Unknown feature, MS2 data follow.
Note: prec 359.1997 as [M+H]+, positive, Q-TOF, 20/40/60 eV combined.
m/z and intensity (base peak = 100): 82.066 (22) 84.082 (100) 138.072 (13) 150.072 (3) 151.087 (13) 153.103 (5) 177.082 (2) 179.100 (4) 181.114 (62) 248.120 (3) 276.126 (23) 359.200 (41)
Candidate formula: C18H23FN6O. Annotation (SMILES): O=C(c1cn(C2CCNCC2)nn1)N1CCN(c2ccc(F)cc2)CC1.
